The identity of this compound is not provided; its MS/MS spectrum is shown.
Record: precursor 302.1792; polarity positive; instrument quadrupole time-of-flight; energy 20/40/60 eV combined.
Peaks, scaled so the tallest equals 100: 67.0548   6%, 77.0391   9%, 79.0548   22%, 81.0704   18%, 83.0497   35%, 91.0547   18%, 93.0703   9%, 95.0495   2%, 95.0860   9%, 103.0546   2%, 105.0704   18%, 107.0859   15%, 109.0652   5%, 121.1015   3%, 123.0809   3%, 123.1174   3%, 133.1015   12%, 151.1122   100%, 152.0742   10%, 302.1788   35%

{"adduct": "[M+H]+", "formula": "C15H27NO3S", "smiles": "C1CCC2(C1)C(NC(C)CS(=O)(=O)CC)C1CCOC12"}
